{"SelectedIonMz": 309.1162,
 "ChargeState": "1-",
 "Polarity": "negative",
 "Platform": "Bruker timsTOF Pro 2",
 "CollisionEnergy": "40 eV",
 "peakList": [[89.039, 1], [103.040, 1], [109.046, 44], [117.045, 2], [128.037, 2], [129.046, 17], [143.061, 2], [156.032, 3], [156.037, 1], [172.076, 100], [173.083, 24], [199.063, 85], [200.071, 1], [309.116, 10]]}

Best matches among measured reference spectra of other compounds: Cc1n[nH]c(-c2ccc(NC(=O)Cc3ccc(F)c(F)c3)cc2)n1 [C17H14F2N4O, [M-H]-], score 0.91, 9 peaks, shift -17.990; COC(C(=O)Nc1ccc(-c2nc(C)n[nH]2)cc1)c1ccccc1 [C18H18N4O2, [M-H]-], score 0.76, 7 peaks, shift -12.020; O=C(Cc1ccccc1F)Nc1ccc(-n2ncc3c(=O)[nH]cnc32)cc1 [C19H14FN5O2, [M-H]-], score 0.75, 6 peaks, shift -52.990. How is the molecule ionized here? [M-H]-. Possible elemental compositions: C16H22O4S (-1.3 ppm), C17H15FN4O (+1.6 ppm), C9H19F5N4S (-5.1 ppm), C11H17F3N4O3 (-5.8 ppm), C18H24Cl2 (-6.5 ppm); 39 CHNOPSFCl formulas within 10 ppm. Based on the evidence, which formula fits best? C17H15FN4O. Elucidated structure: Cc1n[nH]c(-c2ccc(NC(=O)Cc3cccc(F)c3)cc2)n1. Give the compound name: 2-(3-fluorophenyl)-N-[4-(3-methyl-1H-1,2,4-triazol-5-yl)phenyl]acetamide.
